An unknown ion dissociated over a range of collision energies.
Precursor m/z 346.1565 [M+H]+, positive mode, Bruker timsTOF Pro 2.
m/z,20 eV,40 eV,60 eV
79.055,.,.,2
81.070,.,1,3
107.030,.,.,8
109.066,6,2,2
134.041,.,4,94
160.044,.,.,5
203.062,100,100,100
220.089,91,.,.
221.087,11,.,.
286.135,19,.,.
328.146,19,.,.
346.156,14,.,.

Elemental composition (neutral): C18H20FN3O3
Q: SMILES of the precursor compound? Cn1nc(C(=O)NC2(CC(=O)O)CCCC2)cc1-c1ccc(F)cc1
